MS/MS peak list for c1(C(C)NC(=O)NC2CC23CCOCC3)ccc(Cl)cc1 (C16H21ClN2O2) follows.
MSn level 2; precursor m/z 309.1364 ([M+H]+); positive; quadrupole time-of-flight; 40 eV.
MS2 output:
strong (>30%): 103.055 [C8H7+] 111.081 [C7H11O+] 128.108 [C7H14NO+] 139.032 [C8H8Cl+]
medium (5-30%): 77.039 [C6H5+] 81.071 [C6H9+] 82.066 [C5H8N+] 91.055 [C7H7+] 93.071 [C7H9+] 110.097 [C7H12N+]
weak (<5%): 79.055 [C6H7+] 98.097 [C6H12N+]
Collision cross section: 170.9
